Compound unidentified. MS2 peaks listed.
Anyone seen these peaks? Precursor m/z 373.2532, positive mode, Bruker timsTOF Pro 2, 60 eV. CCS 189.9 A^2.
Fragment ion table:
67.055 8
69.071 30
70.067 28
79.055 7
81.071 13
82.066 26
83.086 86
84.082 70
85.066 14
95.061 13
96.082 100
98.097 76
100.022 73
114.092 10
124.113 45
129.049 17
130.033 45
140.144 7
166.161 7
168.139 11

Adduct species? [M+H]+
Monoisotopic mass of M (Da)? 372.2447
Which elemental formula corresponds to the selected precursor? C19H37N2O3S+
Can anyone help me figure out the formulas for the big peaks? 98.097 C6H12N+, 96.082 C6H10N+, 83.086 C6H11+
The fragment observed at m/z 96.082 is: C6H10N+
What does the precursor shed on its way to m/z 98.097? C13H25NO3S
Formula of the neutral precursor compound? C19H36N2O3S
Rings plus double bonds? 3
What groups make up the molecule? secondary amine; sulfonamide; piperidine
Resolved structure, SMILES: CC1CC(NC2CCN(S(=O)(=O)C3CCOCC3)CC2)CC(C)(C)C1
